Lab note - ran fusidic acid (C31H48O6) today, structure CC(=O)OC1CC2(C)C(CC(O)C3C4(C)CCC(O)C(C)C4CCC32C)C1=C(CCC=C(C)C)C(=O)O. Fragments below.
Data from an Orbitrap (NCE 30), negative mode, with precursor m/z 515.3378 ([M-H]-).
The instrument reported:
s (over 30%)	455.3150 / 393.3151 / 221.1540 / 59.0135
m (5 to 30%)	473.3256 / 471.3458 / 425.3043 / 219.1381 / 189.1643 / 109.0657
w (up to 5%)	411.3256 / 389.2687 / 313.2168 / 299.2369 / 231.1743 / 139.1125
